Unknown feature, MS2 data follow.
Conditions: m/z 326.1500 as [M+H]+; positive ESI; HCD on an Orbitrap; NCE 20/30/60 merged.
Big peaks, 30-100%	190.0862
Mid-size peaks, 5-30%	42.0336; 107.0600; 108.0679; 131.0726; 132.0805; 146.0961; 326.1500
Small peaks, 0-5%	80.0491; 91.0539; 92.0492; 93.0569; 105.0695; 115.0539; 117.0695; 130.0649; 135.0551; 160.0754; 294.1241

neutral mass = 325.1426
precursor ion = C18H20N3O3+
fragments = 294.1241 C17H16N3O2+, 190.0862 C11H12NO2+, 146.0961 C10H12N+, 132.0805 C9H10N+, 131.0726 C9H9N+, 108.0679 C6H8N2+, 107.0600 C6H7N2+, 42.0336 C2H4N+
neutral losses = CH4O (methanol) to 294.1241
formula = C18H19N3O3
rdbe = 11
groups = amide; methoxy; carbamate; benzene ring; pyridine
smiles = COC(=O)N1CCc2ccccc2C1C(=O)NCc1ccncc1
